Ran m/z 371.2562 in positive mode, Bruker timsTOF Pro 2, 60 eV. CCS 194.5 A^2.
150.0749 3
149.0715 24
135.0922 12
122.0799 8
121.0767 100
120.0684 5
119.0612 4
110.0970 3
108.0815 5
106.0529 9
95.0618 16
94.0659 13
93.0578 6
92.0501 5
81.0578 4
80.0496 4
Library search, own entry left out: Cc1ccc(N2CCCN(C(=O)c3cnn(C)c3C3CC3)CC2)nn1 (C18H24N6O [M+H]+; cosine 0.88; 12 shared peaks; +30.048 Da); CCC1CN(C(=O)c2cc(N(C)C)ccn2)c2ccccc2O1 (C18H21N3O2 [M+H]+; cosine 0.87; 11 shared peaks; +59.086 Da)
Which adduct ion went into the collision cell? [M+H]+
What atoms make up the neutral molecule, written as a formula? C20H30N6O
Which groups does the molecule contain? amide; tertiary amine; pyridine; piperidine; pyrazole
Structural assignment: CN(CC1CCCN(C)C1c1cnn(C)c1)C(=O)c1ccc(N(C)C)cn1
